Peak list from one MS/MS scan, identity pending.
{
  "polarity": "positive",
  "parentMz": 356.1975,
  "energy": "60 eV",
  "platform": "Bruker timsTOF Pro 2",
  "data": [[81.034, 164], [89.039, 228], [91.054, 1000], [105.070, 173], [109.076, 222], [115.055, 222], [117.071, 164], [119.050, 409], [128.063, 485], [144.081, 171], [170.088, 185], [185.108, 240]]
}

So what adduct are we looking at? [M+H]+
Monoisotopic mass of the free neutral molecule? 355.1896
Best-matching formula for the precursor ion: C20H26N3O3+
Main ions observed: 185.108 C12H13N2+; 119.050 C8H7O+; 109.076 C6H9N2+; 91.054 C7H7+; 89.039 C7H5+
Which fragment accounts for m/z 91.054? C7H7+
Precursor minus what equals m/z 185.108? C8H13NO3
Any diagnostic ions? 91.054 = benzyl/tropylium
State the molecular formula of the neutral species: C20H25N3O3
DBE: 10
Notes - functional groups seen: amide; benzene ring; morpholine; pyrazole
Q: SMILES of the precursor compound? Cc1cc(C)n(Cc2cccc(C(=O)N3CCOCC34CCOC4)c2)n1
